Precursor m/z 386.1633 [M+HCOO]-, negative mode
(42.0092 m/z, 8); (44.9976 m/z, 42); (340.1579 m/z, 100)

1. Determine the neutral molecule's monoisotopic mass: 341.1652
2. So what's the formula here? C18H20FN5O
3. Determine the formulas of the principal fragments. 340.1579 C18H19FN5O-
4. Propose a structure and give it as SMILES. c1ccc(CNc2nnnn2CCC)c(OCc2ccc(F)cc2)c1
5. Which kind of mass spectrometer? Orbitrap ID-X
6. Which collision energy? NCE 15
